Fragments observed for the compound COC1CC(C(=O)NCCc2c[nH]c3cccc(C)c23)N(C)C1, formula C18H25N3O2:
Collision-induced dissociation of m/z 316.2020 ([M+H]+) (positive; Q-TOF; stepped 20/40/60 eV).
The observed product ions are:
# Tall (> 30 %)
82.066	114.092	316.203
# Medium (5–30 %)
143.074	158.097
